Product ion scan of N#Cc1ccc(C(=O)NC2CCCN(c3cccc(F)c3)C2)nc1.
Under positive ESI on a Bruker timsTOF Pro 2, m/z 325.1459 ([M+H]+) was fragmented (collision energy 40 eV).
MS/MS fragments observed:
178.1031 | 100; 150.0718 | 33; 176.0873 | 20; 122.0404 | 17; 136.0559 | 10; 124.0559 | 9; 148.0559 | 7; 103.0291 | 6
Collision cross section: 185.8
